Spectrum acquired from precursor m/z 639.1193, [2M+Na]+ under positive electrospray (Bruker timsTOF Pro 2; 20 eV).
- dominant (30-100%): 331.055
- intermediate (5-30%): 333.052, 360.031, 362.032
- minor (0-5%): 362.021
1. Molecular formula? C14H16N2O2S2
2. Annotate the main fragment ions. 331.055 C14H16N2NaO2S2+
